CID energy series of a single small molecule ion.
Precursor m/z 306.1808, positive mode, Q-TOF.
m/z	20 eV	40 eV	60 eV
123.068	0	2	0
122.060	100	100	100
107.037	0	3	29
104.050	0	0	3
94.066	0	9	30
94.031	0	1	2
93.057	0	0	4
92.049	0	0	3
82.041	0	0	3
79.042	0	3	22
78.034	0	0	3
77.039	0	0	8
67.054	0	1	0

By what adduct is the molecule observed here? [M+H]+
Assigned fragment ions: 122.060 C7H8NO+, 107.037 C6H5NO+, 94.066 C6H8N+, 79.042 C5H5N+
Identify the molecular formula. C16H23N3O3
Identify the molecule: 2-ethyl-N-[(2S,3S)-6-oxo-2-(oxolan-2-yl)piperidin-3-yl]-1H-pyrrole-3-carboxamide
Structure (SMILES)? C1(NC(=O)c2cc[nH]c2CC)CCC(=O)NC1C1CCCO1
